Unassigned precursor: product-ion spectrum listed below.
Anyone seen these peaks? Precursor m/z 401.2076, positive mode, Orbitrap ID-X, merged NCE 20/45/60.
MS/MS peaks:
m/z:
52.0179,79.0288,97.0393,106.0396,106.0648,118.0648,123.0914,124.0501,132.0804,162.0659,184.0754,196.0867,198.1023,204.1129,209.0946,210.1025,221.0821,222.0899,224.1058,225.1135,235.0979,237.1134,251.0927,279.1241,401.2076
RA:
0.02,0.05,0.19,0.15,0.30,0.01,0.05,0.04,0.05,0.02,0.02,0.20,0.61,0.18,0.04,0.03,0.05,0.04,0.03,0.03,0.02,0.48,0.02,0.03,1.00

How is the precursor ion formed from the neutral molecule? [M+H]+
Which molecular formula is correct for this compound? C23H24N6O
Proposed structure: Cc1ccc(-c2nc3cnccn3c2NCCC(=O)NC(C)c2ccccn2)cc1
